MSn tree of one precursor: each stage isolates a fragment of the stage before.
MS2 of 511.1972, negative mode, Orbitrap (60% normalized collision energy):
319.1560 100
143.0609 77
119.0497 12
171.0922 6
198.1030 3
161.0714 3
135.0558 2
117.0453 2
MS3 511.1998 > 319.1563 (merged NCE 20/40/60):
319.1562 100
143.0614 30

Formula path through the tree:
C29H27N4O5- -(C10H8O4)-> C19H19N4O-
- Precursor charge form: [M+HCOO]-
- What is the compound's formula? C28H26N4O3
- Please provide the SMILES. O=C(Nc1cccc(C(=O)N2CCC(c3c[nH]c4ncccc34)CC2)c1)C1Cc2ccccc2O1
